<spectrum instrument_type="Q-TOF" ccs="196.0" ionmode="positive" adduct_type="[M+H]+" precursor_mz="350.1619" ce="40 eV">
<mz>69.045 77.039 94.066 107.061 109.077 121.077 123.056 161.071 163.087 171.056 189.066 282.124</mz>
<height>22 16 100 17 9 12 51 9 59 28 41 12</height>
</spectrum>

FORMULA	C19H19N5O2
GROUPS	amide, urea, benzene ring, pyrazole
SMILES	c1cc(NC(=O)Nc2ccccc2)ccc1NC(=O)CCn1cccn1
